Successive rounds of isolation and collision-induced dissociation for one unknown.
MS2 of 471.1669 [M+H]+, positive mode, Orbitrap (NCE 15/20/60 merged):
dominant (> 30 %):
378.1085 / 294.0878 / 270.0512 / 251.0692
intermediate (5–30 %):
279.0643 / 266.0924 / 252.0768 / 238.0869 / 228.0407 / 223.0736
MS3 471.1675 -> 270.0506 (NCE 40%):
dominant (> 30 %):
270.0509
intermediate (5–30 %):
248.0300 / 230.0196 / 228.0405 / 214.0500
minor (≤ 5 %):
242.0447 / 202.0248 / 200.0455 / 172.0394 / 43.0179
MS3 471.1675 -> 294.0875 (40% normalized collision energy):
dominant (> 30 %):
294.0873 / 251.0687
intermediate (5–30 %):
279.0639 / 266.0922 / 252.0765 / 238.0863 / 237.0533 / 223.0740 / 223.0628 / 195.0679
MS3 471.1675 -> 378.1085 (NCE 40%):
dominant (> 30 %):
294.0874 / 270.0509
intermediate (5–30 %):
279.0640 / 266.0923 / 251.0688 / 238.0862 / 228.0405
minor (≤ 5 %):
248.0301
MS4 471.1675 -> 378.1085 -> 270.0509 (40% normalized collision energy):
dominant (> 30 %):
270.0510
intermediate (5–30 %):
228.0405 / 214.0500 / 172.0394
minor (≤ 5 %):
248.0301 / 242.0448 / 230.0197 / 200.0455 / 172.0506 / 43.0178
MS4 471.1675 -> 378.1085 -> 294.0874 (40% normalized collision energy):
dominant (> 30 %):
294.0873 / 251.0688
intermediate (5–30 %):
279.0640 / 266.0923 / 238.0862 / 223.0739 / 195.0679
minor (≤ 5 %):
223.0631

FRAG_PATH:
C26H23N4O5+ -(C13H15NO)-> C13H8N3O4+
C26H23N4O5+ -(C6H7N)-> C20H16N3O5+ -(C7H8O)-> C13H8N3O4+
Formula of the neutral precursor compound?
C26H22N4O5
In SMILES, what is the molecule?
COc1ccc(C2CC(c3c(O)cc(C)oc3=O)=Nc3c(C(=O)Nc4ccccc4)cnn32)cc1
